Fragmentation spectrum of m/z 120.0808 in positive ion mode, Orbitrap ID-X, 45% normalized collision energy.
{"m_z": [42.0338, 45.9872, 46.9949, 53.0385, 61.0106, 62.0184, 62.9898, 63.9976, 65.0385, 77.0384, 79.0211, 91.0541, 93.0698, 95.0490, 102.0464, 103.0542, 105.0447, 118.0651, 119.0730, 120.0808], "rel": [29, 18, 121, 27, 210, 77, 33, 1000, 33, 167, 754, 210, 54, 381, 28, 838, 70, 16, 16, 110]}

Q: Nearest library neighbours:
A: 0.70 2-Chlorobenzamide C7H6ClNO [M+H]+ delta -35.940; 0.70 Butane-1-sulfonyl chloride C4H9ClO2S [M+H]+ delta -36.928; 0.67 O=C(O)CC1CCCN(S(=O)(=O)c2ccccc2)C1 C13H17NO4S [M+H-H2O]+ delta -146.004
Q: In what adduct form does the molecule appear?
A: [M+H-H2O]+
Q: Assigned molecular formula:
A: C8H11NO
Q: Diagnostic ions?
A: 91.0541 = benzyl/tropylium; 77.0384 = phenyl
Q: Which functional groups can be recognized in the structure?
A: alcohol; primary amine; benzene ring
Q: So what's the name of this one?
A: 2-Amino-1-phenylethanol
Q: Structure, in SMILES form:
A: NCC(O)c1ccccc1
